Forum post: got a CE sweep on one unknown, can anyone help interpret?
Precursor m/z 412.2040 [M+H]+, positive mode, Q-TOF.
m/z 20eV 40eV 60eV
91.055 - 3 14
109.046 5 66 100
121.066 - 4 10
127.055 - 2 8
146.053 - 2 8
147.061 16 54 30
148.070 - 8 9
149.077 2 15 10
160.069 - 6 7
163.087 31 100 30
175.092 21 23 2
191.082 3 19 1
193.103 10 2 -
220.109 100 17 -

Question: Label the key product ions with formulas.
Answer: 193.103 C12H14FO+, 175.092 C12H12F+, 149.077 C10H10F+, 147.061 C10H8F+, 109.046 C7H6F+
Question: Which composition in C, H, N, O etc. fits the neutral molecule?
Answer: C23H26FN3O3
Question: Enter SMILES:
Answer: COc1cc(-c2noc(CNC3(Cc4ccc(F)cc4)CCOCC3)n2)ccc1C
